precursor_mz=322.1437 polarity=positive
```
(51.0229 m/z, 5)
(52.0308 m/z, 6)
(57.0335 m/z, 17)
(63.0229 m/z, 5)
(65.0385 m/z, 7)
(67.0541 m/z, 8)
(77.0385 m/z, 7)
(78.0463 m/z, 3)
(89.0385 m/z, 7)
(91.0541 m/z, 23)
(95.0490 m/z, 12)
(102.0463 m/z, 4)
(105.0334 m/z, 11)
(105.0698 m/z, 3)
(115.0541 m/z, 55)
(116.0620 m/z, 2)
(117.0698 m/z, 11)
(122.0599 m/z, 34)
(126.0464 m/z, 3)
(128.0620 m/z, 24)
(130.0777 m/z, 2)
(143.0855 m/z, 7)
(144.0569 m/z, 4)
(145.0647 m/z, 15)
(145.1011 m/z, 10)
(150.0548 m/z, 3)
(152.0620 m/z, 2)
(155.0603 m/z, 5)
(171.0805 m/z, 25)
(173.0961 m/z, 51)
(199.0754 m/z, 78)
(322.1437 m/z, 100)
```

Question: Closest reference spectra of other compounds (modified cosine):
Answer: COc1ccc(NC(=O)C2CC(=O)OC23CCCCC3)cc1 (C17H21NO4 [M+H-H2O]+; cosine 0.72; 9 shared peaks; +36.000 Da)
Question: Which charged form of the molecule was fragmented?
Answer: [M+H]+
Question: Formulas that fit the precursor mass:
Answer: C20H19NO3 (-0.2 ppm), C12H23N3O5S (+1.8 ppm), C13H19N7OS (-2.4 ppm), C15H20ClN5O (+2.4 ppm), C15H28ClNS2 (+3.9 ppm); 21 CHNOPSFCl formulas within 5 ppm
Question: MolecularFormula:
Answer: C20H19NO3
Question: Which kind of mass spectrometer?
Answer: Orbitrap ID-X, MSn scans merged into one pseudo-MS2
Question: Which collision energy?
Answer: NCE 20/30/40/60 merged
